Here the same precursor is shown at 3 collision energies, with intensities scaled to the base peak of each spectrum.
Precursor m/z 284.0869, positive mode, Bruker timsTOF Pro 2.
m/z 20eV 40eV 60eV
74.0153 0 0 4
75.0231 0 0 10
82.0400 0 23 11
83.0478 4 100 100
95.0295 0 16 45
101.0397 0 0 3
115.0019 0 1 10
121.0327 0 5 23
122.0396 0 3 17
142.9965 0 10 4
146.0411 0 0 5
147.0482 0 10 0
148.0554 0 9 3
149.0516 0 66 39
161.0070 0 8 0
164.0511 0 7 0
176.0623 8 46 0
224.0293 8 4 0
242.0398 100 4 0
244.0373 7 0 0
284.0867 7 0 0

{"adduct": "[M+H]+", "fragments": "242.0398 C9H9FN3O2S+, 142.9965 C6H4FOS+, 115.0019 C5H4FS+, 95.0295 C6H4F+, 82.0400 C3H4N3+, 75.0231 C6H3+", "formula": "C12H14FN3O2S", "smiles": "CC(C)n1nccc1NS(=O)(=O)c1cccc(F)c1"}
